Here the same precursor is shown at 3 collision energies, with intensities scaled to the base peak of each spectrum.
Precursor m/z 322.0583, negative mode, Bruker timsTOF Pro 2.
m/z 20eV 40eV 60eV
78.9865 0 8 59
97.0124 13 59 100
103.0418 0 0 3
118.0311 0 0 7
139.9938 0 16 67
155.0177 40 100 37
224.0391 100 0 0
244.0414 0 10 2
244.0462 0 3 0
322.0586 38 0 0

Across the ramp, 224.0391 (C10H10NO3S-) is the base peak at the low end and 97.0124 (C5H5S-) at the high end.
Question: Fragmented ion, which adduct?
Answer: [M-H]-
Question: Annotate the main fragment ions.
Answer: 224.0391 C10H10NO3S-; 155.0177 C7H7O2S-; 139.9938 C6H4O2S-; 97.0124 C5H5S-; 78.9865 CH3O2S-
Question: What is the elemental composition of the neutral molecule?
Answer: C15H17NO3S2
Question: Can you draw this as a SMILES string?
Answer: Cc1ccc(C(=O)NC(C)c2ccc(S(C)(=O)=O)cc2)s1
